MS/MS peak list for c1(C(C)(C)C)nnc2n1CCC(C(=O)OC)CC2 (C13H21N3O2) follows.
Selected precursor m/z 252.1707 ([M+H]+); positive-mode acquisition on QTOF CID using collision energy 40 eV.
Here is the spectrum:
92.0499;4 108.0559;5(C5H6N3+) 109.0765;6(C6H9N2+) 136.0877;36(C7H10N3+) 138.1031;9(C7H12N3+) 152.1192;4(C8H14N3+) 162.1035;7(C9H12N3+) 164.0827;3(C8H10N3O+) 164.1190;3(C9H14N3+) 176.1193;16(C10H14N3+) 177.1267;22 192.1505;100(C11H18N3+) 196.1087;5(C9H14N3O2+) 220.1458;7(C12H18N3O+) 236.1398;4(C12H18N3O2+) 252.1718;19(C13H22N3O2+)
CCS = 157.3
